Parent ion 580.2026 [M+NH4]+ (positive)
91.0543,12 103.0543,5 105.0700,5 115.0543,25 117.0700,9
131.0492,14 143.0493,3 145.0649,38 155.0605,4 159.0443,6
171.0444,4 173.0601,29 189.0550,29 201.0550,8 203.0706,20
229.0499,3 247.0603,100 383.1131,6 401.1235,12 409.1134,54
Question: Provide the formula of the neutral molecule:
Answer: C27H30O13
Question: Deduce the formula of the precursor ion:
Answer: C27H34NO13+
Question: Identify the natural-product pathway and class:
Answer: Shikimates and Phenylpropanoids; Lignans
Question: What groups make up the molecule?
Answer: lactone; phenol; alcohol; methoxy; glycoside; benzene ring
Question: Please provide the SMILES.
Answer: c1c2c(c(OC3OC(CO)C(O)C(O)C3O)c3c1C(c1cc(OC)c(O)c(OC)c1)C1C(=O)OCC1C3)OCO2
Question: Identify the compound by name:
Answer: alpha-peltatin-beta-D-glucoside
Question: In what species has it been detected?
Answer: Podophyllum peltatum
Question: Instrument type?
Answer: Orbitrap ID-X, MSn scans merged into one pseudo-MS2
Question: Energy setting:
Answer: NCE 15/20/40/60 merged
